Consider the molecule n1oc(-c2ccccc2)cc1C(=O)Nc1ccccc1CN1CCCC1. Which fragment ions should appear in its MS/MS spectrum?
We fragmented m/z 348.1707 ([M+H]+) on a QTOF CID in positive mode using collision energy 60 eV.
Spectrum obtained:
strong (>30%): 77.0395 [C6H5+] 91.0552 [C7H7+] 105.0344 [C7H5O+] 132.0451 [C8H6NO+] 218.0848 [C15H10N2+] 219.0922 [C15H11N2+] 229.0769 [C16H9N2+] 247.0875 [C16H11N2O+]
medium (5-30%): 90.0343 [C6H4N+] 92.0501 [C6H6N+] 102.0347 [C7H4N+] 104.0505 [C7H6N+] 116.0503 [C8H6N+] 128.0504 [C9H6N+] 165.0708 204.0816 205.0790 206.0860 231.0918 [C16H11N2+] 234.0797 [C15H10N2O+]
